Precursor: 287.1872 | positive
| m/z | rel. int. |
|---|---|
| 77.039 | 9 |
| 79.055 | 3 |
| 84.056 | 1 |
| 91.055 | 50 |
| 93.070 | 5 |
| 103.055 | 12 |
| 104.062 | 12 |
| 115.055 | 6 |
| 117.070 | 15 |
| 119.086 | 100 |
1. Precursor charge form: [M+H]+
2. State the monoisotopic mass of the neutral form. 286.1794
3. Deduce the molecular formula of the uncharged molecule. C16H22N4O
4. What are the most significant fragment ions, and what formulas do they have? 119.086 C9H11+, 117.070 C9H9+, 115.055 C9H7+, 104.062 C8H8+, 103.055 C8H7+, 93.070 C7H9+, 91.055 C7H7+, 77.039 C6H5+
5. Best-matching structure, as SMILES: Cc1cccc(CN2CCOCC2c2ncnn2C)c1C
6. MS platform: Bruker timsTOF Pro 2
7. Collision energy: 60 eV
8. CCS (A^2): 167.7
